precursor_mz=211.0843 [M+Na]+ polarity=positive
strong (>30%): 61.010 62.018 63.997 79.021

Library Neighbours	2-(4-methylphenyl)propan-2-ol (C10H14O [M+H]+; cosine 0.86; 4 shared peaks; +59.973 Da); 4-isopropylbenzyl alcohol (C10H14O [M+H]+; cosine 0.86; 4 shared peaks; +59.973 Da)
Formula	C11H12N2O
Instrument	Orbitrap ID-X
Collision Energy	NCE 60%
